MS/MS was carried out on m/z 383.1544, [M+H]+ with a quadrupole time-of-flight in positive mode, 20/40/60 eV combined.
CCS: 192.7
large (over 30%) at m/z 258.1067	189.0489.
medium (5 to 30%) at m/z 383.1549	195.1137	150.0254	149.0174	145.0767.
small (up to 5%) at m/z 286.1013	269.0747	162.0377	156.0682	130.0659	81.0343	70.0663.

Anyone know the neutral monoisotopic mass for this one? 382.1463
Precursor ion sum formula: C20H23N4O2S+
m/z 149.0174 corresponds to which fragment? C7H5N2S+
Which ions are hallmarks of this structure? 70.0663 = pyrrolinium (proline/pyrrolidine immonium)
Based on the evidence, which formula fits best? C20H22N4O2S
Translate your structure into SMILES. O=C(NCc1ccco1)C1CCCN1Cc1csc(Nc2ccccc2)n1
